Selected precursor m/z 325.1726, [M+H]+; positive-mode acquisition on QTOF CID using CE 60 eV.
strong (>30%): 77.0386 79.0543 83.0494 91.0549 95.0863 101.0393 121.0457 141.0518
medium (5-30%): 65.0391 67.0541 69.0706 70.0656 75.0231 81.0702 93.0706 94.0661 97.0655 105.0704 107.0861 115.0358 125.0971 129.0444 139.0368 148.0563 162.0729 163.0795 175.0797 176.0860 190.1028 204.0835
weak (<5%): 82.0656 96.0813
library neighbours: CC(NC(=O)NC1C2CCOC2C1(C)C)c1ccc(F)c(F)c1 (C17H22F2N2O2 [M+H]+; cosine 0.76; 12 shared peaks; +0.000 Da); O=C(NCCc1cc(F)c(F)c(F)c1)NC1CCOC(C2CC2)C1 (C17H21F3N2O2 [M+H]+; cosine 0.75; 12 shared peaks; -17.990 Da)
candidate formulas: C17H22F2N2O2 (+1.2 ppm), C22H25Cl (+2.6 ppm), C20H21FN2O (+4.7 ppm), C12H25FN4O3S (+6.7 ppm), C15H21F5N2 (+8.7 ppm); 33 CHNOPSFCl formulas within 10 ppm
formula: C17H22F2N2O2
fragments: 141.0518 C8H7F2+, 79.0543 C6H7+, 77.0386 C6H5+
smiles: CC1(C)C(NC(=O)NCCc2cccc(F)c2F)C2CCOC21
name: 1-[2-(2,3-difluorophenyl)ethyl]-3-{7,7-dimethyl-2-oxabicyclo[3.2.0]heptan-6-yl}urea
